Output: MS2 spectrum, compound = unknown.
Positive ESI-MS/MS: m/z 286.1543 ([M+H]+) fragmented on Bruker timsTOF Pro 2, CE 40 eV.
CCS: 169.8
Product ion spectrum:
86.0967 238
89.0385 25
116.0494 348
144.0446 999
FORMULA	C16H19N3O2
SMILES	O=C(NCC(=O)N1CCCCC1)c1cc2ccccn2c1
NAME	N-[2-oxo-2-(piperidin-1-yl)ethyl]indolizine-2-carboxamide
